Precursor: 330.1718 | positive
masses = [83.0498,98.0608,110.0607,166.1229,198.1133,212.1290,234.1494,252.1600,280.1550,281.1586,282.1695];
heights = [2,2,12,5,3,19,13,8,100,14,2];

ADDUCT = [M+H]+
NEUTRAL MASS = 329.1639
CANDIDATE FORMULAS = C10H28N5O3PS (-1.6 ppm), C16H24FNO5 (+2.0 ppm), C12H29ClN3O3P (+3.1 ppm), C19H24ClN3 (-4.1 ppm), C19H23NO4 (+5.5 ppm); 35 CHNOPSFCl formulas within 10 ppm
FORMULA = C16H24FNO5
PRECURSOR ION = C16H25FNO5+
GROUPS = carboxylic acid, amide, piperidine
SMILES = O=C(O)C1CCC(C2CCN(C(=O)C3(F)CCOCC3)CC2)O1
INSTRUMENT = Bruker timsTOF Pro 2
COLLISION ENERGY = 40 eV
CCS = 170.6
